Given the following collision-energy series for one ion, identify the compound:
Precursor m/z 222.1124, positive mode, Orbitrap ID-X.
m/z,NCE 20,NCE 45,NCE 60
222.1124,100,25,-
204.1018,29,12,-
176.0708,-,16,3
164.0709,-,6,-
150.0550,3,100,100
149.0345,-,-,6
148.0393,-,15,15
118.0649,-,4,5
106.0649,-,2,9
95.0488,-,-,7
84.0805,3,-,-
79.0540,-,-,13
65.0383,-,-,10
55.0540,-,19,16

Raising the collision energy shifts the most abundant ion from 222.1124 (C12H16NO3+) to 150.0550 (C8H8NO2+).
Adduct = [M+H]+
Fragments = 204.1018 C12H14NO2+; 176.0708 C10H10NO2+; 150.0550 C8H8NO2+; 148.0393 C8H6NO2+; 79.0540 C6H7+; 55.0540 C4H7+
Formula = C12H15NO3
Smiles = OC1CCN(c2ccc(C(=O)O)cc2)CC1
